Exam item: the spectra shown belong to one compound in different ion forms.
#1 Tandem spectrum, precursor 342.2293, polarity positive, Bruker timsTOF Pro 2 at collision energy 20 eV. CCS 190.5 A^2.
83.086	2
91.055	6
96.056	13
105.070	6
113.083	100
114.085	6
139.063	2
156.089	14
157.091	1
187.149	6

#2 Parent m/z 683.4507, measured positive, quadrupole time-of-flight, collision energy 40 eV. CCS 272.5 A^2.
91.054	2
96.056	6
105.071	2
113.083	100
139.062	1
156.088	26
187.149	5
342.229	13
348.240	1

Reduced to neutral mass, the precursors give 341.2220 from 342.2293 as [M+H]+, 341.2217 from 683.4507 as [2M+H]+.
Give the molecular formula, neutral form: C19H27N5O
Annotate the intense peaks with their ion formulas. from the [2M+H]+ precursor, 342.229 C19H28N5O+; 187.149 C14H19+; 156.088 C5H10N5O+; 113.083 C4H9N4+; 96.056 C4H6N3+
Inferred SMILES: Cn1cnc(CNC(=O)NC(CC2CCCCC2)c2ccccc2)n1
Chemical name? 1-(2-cyclohexyl-1-phenylethyl)-3-[(1-methyl-1H-1,2,4-triazol-3-yl)methyl]urea
